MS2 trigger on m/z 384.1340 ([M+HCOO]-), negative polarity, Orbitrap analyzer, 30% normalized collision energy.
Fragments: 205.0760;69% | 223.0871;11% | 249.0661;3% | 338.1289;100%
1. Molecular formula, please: C22H17N3O
2. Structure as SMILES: Cc1cccc(NC(=O)c2cc(-c3ccncc3)nc3ccccc23)c1
